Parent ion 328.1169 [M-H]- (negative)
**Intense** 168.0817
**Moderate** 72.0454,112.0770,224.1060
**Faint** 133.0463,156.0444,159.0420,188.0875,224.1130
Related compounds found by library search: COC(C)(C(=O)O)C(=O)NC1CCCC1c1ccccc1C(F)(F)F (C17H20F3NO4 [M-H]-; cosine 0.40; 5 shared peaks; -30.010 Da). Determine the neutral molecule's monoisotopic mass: 329.1239. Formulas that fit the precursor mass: C16H18F3NO3 (+0.9 ppm), C12H17F2N7S (+2.3 ppm), C13H28ClNO2S2 (-2.5 ppm), C15H24NO3PS (+8.3 ppm); 50 CHNOPSFCl formulas within 10 ppm. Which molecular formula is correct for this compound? C16H18F3NO3. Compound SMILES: CC(C(=O)O)C(=O)NC1CCCC1c1ccccc1C(F)(F)F. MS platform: Bruker timsTOF Pro 2. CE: 40 eV. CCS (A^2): 170.7.
